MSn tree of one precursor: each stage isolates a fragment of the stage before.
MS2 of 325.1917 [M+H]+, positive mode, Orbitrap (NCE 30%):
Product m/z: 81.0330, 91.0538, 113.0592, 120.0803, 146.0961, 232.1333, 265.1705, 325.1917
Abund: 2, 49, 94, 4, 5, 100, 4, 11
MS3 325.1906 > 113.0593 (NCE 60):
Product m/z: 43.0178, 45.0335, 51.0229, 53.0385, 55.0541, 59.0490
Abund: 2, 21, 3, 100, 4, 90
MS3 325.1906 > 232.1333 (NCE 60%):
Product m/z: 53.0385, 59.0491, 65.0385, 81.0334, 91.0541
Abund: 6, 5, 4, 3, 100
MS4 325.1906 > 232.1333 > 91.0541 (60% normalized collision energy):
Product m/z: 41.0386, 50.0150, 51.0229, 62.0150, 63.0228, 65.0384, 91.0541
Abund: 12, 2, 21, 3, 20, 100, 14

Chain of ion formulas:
C20H25N2O2+ -(C14H16N2)-> C6H9O2+
C20H25N2O2+ -(C6H7N)-> C14H18NO2+ -(C7H11NO2)-> C7H7+
Question: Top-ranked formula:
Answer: C20H24N2O2
Question: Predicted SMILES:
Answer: COC(=O)C1(Nc2ccccc2)CCN(Cc2ccccc2)CC1
